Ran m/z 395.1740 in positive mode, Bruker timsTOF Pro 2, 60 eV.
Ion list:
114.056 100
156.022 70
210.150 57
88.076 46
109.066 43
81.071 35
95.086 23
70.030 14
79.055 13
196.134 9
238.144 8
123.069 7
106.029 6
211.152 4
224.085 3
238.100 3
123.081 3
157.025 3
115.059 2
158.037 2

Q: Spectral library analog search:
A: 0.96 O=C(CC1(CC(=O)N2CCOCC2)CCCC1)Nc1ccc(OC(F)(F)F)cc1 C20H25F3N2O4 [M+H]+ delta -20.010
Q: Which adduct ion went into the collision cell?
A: [M+H]+
Q: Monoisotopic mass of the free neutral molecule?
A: 394.1659
Q: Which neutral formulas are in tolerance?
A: C17H30O8S (+1.5 ppm), C20H27ClN2O4 (+2.0 ppm), C12H28F2N4O6S (-7.7 ppm); 110 CHNOPSFCl formulas within 10 ppm
Q: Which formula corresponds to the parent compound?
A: C20H27ClN2O4
Q: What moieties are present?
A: amide, methoxy, benzene ring, morpholine, aryl chloride
Q: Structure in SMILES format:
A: COc1ccc(NC(=O)CC2(CC(=O)N3CCOCC3)CCCC2)cc1Cl
